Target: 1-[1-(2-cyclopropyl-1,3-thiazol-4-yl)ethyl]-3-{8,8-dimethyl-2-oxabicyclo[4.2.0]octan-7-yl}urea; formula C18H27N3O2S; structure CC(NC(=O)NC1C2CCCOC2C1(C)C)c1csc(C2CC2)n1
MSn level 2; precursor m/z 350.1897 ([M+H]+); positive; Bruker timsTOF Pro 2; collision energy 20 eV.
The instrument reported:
ions = [(152.0535, 100, "C8H10NS+"), (350.1900, 58, "C18H28N3O2S+"), (169.0801, 36, "C8H13N2S+"), (195.0592, 33, "C9H11N2OS+"), (156.1389, 16, "C9H18NO+"), (154.0495, 5), (199.1449, 4, "C10H19N2O2+"), (171.0762, 3), (139.1123, 2, "C9H15O+"), (197.0556, 2)]
